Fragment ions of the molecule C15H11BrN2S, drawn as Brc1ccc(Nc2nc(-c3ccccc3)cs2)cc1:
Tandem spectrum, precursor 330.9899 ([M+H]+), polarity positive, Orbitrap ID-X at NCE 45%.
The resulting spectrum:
**INTENSE, 30-100%** 252.0719; 251.0640
**MODERATE, 5-30%** 330.9903; 150.0374; 150.0246; 149.0295; 135.0264; 134.0185; 104.0495; 91.0542
**FAINT, 0-5%** 175.0327; 123.0262; 117.0573; 106.0652
